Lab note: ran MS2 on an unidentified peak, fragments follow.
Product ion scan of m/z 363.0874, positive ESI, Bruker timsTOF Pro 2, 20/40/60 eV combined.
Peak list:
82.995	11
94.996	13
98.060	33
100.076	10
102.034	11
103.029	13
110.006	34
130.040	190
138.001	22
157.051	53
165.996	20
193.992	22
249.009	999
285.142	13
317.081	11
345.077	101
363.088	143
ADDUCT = [M+H]+
FORMULA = C14H14N6O4S
SMILES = CN1CCC(NC(=O)c2ccc3c(c2)S(=O)(=O)Nc2ncnn2-3)C1=O
